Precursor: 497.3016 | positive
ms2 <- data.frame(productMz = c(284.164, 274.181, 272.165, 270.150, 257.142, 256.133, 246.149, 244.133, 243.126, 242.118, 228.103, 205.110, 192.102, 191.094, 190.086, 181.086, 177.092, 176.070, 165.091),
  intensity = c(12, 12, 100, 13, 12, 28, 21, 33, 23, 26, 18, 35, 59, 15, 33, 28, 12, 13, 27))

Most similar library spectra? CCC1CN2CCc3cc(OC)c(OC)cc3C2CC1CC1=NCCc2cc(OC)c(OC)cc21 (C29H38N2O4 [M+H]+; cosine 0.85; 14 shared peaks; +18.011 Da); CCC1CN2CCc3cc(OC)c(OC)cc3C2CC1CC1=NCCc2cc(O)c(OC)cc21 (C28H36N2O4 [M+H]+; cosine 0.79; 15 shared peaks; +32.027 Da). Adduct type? [M+H]+. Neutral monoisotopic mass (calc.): 496.2937. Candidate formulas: C20H42F2N8S2 (+0.3 ppm), C29H40N2O5 (+1.2 ppm), C23H41N6O4P (+3.3 ppm), C23H42F2N2O7 (-3.4 ppm), C18H39F2N10O2P (-4.0 ppm); 60 CHNOPSFCl formulas within 5 ppm. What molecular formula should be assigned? C29H40N2O5. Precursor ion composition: C29H41N2O5+. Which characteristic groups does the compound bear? methoxy, secondary amine, benzene ring, piperidine. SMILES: CCC1C[N+]2([O-])CCc3cc(OC)c(OC)cc3C2CC1CC1NCCc2cc(OC)c(OC)cc21. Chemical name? challenge-213. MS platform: Orbitrap ID-X. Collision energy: 60% (normalized).
